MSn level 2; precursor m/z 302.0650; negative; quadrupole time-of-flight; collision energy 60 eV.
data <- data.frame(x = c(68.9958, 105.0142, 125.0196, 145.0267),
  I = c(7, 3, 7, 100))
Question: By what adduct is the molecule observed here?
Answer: [M-H]-
Question: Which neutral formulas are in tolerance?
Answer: C13H12F3NO4 (+1.4 ppm), C7H13F3N5O3P (+4.8 ppm), C11H9F4N5O (-6.8 ppm), C8H19ClN3O5P (-9.3 ppm), C11H20ClF2NS2 (+9.6 ppm); 51 CHNOPSFCl formulas within 10 ppm
Question: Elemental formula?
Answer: C13H12F3NO4
Question: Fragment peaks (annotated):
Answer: 145.0267 C7H4F3-; 125.0196 C7H3F2-; 68.9958 CF3-
Question: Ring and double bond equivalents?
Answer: 7
Question: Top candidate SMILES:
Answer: O=C(O)C1CN(C(=O)c2ccccc2C(F)(F)F)CCO1
